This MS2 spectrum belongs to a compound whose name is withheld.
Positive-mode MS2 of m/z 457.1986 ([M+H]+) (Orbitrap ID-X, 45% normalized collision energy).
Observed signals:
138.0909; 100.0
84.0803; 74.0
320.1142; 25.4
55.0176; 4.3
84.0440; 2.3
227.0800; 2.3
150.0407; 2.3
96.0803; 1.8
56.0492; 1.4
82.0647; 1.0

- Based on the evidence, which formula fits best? C25H24N6O3
- What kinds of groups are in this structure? amide, aniline nitrogen, benzene ring, piperidine, imidazole, pyrimidine
- Best-matching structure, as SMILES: C=CC(=O)N1CCCC(n2c(=O)n(-c3ccc(Oc4ccccc4)cc3)c3c(N)ncnc32)C1
